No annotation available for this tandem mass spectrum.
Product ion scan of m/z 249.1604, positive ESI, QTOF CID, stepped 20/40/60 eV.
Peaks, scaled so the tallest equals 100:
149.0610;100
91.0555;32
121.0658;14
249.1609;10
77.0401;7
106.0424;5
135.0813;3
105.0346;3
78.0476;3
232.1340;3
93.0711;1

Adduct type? [M+H]+
Which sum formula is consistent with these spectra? C14H20N2O2
Molecular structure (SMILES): COc1cc(C(=O)N2CCC(N)CC2)ccc1C
Q: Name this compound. 1-(3-methoxy-4-methylbenzoyl)piperidin-4-amine
